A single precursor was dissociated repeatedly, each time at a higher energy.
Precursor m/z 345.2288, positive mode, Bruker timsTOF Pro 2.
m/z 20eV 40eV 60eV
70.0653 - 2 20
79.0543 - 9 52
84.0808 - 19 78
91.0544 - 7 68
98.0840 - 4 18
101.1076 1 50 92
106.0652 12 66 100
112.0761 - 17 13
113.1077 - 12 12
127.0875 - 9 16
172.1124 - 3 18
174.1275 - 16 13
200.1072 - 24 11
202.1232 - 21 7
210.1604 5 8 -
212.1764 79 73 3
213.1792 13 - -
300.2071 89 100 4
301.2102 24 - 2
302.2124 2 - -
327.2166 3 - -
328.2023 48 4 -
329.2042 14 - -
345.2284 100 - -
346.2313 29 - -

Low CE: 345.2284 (C19H29N4O2+) most intense. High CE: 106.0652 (C7H8N+) most intense.
Adduct: [M+H]+
Fragments: 328.2023 C19H26N3O2+, 300.2071 C18H26N3O+, 212.1764 C11H22N3O+, 202.1232 C13H16NO+, 200.1072 C13H14NO+, 174.1275 C12H16N+, 172.1124 C12H14N+, 127.0875 C6H11N2O+
Formula: C19H28N4O2
Smiles: CN1CCN(C(=O)C2CCCN(C(=O)C(N)c3ccccc3)C2)CC1
